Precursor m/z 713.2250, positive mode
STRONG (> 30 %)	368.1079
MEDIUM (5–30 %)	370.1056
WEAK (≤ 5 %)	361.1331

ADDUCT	[2M+Na]+
NEUTRAL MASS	345.1181
FORMULA	C14H23N3O3S2
PRECURSOR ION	C28H46N6NaO6S4+
INSTRUMENT	Bruker timsTOF Pro 2
COLLISION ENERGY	stepped 20/40/60 eV
CCS	252.3
